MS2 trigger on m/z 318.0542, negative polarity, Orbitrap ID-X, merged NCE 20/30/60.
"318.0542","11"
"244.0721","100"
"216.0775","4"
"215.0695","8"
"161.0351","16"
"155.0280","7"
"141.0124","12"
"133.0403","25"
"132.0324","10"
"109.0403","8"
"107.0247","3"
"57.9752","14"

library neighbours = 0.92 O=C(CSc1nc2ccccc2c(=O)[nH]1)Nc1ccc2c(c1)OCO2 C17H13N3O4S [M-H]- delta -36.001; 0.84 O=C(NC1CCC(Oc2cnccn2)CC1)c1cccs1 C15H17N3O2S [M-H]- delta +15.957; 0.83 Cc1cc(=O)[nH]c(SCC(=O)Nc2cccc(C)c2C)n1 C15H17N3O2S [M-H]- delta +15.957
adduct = [M-H]-
candidate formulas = C8H16Cl2FN5O3 (+0.2 ppm), C14H10FN3O5 (+3.2 ppm), C14H13N3O4S (-3.8 ppm), C10H15ClN5O3P (+4.3 ppm); 31 CHNOPSFCl formulas within 5 ppm
formula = C14H13N3O4S
smiles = c1cc(NC(=O)CSc2nc(=O)cc(C)[nH]2)cc2c1OCO2
